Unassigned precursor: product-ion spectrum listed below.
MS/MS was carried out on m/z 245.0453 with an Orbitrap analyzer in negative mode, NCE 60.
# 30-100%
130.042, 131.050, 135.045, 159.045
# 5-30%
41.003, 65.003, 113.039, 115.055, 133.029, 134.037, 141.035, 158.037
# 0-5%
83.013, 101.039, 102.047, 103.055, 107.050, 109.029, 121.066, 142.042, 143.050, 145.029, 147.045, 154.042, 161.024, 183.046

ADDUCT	[M-H]-
FORMULA	C13H10O5
SMILES	O=c1cc(O)cc(C=Cc2ccc(O)c(O)c2)o1
NAME	hispidin
REPORTED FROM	Inonotus hispidus, Phellinus linteus, Phaeolus schweinitzii, Inonotus baumii, among others
